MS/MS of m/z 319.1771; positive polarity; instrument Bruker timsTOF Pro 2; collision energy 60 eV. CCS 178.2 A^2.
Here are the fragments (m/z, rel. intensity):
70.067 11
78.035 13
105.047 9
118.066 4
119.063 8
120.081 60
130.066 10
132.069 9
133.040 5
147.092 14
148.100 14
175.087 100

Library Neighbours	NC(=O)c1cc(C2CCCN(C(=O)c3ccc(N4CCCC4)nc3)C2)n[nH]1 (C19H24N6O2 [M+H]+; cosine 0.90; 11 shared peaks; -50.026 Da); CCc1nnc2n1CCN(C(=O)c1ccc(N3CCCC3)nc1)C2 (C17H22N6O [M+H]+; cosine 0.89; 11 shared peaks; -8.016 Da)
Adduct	[M+H]+
Neutral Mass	318.1692
Formula	C16H22N4O3
Fragments	175.087 C10H11N2O+, 148.100 C9H12N2+, 147.092 C9H11N2+, 132.069 C8H8N2+, 130.066 C9H8N+, 119.063 C7H7N2+, 78.035 C5H4N+, 70.067 C4H8N+
Smiles	COC1CC(C(N)=O)N(C(=O)c2ccc(N3CCCC3)nc2)C1
